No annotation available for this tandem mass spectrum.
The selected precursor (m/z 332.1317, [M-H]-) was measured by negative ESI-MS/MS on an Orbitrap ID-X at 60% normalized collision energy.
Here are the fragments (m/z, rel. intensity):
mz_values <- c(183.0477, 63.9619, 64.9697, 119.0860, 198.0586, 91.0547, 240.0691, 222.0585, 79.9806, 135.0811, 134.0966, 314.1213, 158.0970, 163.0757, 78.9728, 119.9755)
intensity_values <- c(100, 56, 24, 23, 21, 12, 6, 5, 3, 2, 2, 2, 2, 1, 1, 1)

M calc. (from [M-H]-): 332.1317 + 1.0073 = 333.1390 Da
Exam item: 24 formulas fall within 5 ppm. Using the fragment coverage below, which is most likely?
C12H24N5O2PS +0.4 ppm, 97%
C11H20FN7O2S +2.0 ppm, 97%
C18H23NO3S -2.7 ppm, 100%
Going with C18H23NO3S here - most fragments fit it, -2.7 ppm off, RDBE 8.
Top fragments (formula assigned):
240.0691 C11H14NO3S-, loss of toluene (C7H8)
198.0586 C9H12NO2S-, loss of C9H10O
183.0477 C9H11O2S-, loss of C9H11NO
119.0860 C9H11-, loss of C9H11NO3S
91.0547 C7H7-, loss of C11H15NO3S
64.9697 HO2S-, loss of C18H21NO
63.9619 O2S-, loss of C18H22NO
Fragments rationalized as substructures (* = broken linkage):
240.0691 *C(O)CNS(=O)(=O)c1cc(C)c(C)cc1C
198.0586 *NS(=O)(=O)c1cc(C)c(C)cc1C
183.0477 *S(=O)(=O)c1cc(C)c(C)cc1C
119.0860 *c1cc(C)c(C)cc1C
Note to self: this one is Cc1cc(C)c(S(=O)(=O)NCC(O)Cc2ccccc2)cc1C, C18H23NO3S.
Any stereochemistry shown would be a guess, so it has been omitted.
